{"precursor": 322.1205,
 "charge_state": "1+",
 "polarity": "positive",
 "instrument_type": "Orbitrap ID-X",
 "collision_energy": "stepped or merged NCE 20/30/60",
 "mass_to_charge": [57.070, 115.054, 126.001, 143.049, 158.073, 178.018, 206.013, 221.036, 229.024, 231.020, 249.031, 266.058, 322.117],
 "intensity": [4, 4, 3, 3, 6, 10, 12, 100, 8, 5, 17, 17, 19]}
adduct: [M+H]+
formula: C17H20ClNO3
fragments: 266.058 C13H13ClNO3+; 249.031 C13H10ClO3+; 221.036 C12H10ClO2+
smiles: COc1ccc(-c2ccc(CNCC3CCCO3)o2)cc1Cl
